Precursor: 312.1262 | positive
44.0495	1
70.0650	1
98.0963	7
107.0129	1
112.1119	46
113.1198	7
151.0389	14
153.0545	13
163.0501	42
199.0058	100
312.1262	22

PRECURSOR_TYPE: [M+H]+
Neutral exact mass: 311.1191
Which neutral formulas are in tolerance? C13H23F2NOS2 (0.0 ppm), C15H21NO4S (-0.7 ppm), C10H22ClN5O2S (+2.1 ppm), C8H21N7O2S2 (-2.9 ppm); 18 CHNOPSFCl formulas within 5 ppm
Write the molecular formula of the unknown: C15H21NO4S
What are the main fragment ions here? 199.0058 C8H7O4S+; 113.1198 C7H15N+; 112.1119 C7H14N+
In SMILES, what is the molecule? CC1CC(C)CN(S(=O)(=O)c2ccc3c(c2)OCCO3)C1
Instrument: Orbitrap ID-X
Collision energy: NCE 30
